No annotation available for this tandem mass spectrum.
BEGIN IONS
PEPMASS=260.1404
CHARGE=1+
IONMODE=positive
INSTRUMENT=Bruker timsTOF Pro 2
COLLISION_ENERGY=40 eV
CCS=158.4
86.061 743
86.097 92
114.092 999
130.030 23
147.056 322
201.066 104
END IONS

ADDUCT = [M+H]+
FORMULA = C14H17N3O2
GROUPS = amide; benzene ring; pyrimidine
SMILES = O=C(CCn1cnc2ccccc2c1=O)N(C)CC
NAME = N-ethyl-N-methyl-3-(4-oxo-3,4-dihydroquinazolin-3-yl)propanamide
